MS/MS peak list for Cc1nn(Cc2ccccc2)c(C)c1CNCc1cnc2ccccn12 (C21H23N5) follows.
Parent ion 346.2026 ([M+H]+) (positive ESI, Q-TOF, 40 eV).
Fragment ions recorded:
78.034[4] | 91.054[40] | 109.076[6] | 119.061[100] | 131.061[12] | 199.123[16] | 209.108[12] | 346.203[6]
